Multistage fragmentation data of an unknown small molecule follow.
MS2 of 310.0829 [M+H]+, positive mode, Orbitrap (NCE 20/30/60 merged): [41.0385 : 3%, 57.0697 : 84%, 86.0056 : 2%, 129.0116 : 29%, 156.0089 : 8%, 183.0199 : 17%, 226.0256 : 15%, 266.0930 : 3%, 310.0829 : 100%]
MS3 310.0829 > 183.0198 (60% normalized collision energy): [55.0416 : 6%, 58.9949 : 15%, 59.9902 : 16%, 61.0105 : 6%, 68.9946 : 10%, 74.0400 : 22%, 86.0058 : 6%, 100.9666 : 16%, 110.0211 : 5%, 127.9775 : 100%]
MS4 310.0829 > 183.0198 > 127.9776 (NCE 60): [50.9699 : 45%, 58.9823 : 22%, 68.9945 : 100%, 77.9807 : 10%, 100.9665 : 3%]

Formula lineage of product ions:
C11H15F3N3O2S+ -(C6H9NO2)-> C5H6F3N2S+ -(C3H5N)-> C2HF3NS+
FORMULA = C11H14F3N3O2S
SMILES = C1CN2C(=O)C(NC(=O)C(C)(C)C)(C(F)(F)F)N=C2S1
